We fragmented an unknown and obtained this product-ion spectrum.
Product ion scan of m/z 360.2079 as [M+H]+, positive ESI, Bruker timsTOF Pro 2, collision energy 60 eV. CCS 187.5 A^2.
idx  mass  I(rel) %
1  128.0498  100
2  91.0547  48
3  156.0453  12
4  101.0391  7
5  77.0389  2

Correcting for [M+H]+, the parent compound comes out at 360.2079 - 1.0073 = 359.2006 Da.
Candidates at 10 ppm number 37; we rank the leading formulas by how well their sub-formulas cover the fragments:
C20H26FN3O2 -0.8 ppm, 100%
C21H30NO2P -2.2 ppm, 100%
C23H25N3O +2.4 ppm, 100%
C22H30ClNO -2.7 ppm, 100%
C16H22FN9 +6.7 ppm, 100%
Coverage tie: C23H25N3O and C16H22FN9. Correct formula C23H25N3O, mass error +2.4 ppm, RDBE 13.
My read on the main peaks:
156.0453 C10H6NO+, loss of C13H20N2
128.0498 C9H6N+, loss of C14H20N2O
101.0391 C8H5+, loss of C15H21N3O
91.0547 C7H7+, loss of C16H19N3O; benzyl/tropylium
Explained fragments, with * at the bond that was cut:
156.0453 *C(=O)c1cncc2ccccc12
128.0498 *c1cncc2ccccc12
91.0547 *Cc1ccccc1
Conclusion: N-(1-benzylpyrrolidin-3-yl)-N-ethylisoquinoline-4-carboxamide, C23H25N3O, CCN(C(=O)c1cncc2ccccc12)C1CCN(Cc2ccccc2)C1.
